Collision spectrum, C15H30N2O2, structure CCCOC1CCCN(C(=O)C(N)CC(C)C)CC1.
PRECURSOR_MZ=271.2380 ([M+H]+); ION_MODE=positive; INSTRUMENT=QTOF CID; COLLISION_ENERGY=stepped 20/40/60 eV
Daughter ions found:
86.0975 : 39% [C5H12N+]
98.0974 : 51% [C6H12N+]
158.1548 : 100% [C9H20NO+]
211.1812 : 2% [C12H23N2O+]
254.2125 : 6% [C15H28NO2+]
271.2389 : 58% [C15H31N2O2+]
CCS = 166.2
